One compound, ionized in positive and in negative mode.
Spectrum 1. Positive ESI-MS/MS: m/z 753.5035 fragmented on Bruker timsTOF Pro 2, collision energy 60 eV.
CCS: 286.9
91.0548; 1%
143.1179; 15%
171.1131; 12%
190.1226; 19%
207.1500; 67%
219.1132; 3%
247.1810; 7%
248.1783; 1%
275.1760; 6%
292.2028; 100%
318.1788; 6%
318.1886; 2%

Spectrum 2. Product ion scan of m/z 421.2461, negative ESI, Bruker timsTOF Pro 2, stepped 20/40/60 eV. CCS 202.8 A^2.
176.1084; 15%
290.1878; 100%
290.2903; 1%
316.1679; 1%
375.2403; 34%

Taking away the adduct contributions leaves 376.2481 from 753.5035 as [2M+H]+, 376.2479 from 421.2461 as [M+HCOO]-.
Q: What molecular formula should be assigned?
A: C20H32N4O3
Q: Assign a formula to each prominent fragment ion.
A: from the [M+HCOO]- precursor, 375.2403 C20H31N4O3-, 290.1878 C16H24N3O2-, 176.1084 C11H14NO-
Q: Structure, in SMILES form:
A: CCCNC(=O)NC(C)(C)C(=O)NCc1ccc(C(=O)N(C)C(C)C)cc1
